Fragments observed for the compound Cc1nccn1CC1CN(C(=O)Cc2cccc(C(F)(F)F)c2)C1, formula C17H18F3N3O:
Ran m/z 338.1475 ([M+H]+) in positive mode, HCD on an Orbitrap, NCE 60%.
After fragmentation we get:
| m/z | int | label |
| --- | --- | --- |
| 41.0385 | 4 | C3H5+ |
| 42.0337 | 2 | C2H4N+ |
| 67.0413 | 2 | C4H5N+ |
| 67.0538 | 3 |  |
| 68.0491 | 6 | C4H6N+ |
| 70.0648 | 100 | C4H8N+ |
| 82.0648 | 17 | C5H8N+ |
| 83.0601 | 36 | C4H7N2+ |
| 94.0648 | 7 | C6H8N+ |
| 95.0601 | 18 | C5H7N2+ |
| 109.0445 | 3 | C7H6F+ |
| 123.0915 | 66 | C7H11N2+ |
| 135.0916 | 4 | C8H11N2+ |
| 141.0508 | 3 | C8H7F2+ |
| 159.0416 | 69 | C8H6F3+ |
| 167.0305 | 3 | C9H5F2O+ |
